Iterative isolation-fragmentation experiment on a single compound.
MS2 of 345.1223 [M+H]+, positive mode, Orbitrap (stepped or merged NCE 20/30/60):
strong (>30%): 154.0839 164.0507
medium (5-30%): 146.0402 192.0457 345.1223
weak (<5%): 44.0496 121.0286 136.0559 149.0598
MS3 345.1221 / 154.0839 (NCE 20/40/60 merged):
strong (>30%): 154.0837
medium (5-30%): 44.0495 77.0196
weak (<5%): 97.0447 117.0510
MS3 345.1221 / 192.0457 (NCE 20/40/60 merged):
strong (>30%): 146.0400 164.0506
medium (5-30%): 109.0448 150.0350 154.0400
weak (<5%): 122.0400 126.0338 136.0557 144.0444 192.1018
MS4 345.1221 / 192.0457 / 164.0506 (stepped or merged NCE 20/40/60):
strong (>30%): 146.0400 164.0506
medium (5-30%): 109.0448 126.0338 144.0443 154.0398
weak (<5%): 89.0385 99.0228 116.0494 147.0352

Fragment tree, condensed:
C16H17F4N2O2+, minus C10H6FNO2 gives C6H11F3N+
C16H17F4N2O2+, minus C6H10F3N gives C10H7FNO2+, minus CO gives C9H7FNO+
Q: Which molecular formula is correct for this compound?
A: C16H16F4N2O2
Q: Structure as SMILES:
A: O=C1Nc2ccc(F)cc2C1CC(=O)N1CCCC(C(F)(F)F)C1
